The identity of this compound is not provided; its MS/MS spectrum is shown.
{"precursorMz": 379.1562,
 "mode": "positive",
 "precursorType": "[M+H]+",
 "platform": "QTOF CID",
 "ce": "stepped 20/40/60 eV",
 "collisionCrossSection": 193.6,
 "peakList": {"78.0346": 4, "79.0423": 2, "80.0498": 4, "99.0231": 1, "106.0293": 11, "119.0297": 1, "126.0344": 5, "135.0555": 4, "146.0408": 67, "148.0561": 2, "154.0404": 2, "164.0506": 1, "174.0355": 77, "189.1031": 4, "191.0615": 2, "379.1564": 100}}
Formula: C21H19FN4O2
Smiles: O=C(NC1CCN(C(=O)c2ccncc2)CC1)c1cnc2ccc(F)cc2c1
